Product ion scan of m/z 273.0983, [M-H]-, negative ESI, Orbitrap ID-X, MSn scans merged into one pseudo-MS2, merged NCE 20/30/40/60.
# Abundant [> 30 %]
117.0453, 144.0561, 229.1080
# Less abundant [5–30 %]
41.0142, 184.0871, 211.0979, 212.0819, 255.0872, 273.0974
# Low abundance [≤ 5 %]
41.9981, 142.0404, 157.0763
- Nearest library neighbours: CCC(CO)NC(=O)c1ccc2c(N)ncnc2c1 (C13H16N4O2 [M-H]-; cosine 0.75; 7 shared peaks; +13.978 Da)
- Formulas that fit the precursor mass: C9H18F3N2O2P (-0.8 ppm), C10H18ClF3N2O (-1.5 ppm), C13H17ClF2N2 (+2.7 ppm), C9H19FO8 (-3.0 ppm), C13H14N4O3 (-3.7 ppm); 14 CHNOPSFCl formulas within 5 ppm
- Anyone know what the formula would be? C13H14N4O3
- What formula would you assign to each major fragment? 255.0872 C13H11N4O2-; 229.1080 C12H13N4O-; 212.0819 C12H10N3O-; 211.0979 C12H11N4-; 144.0561 C8H6N3-
- What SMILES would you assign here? NC(=O)CCC(Nc1ncnc2ccccc12)C(=O)O
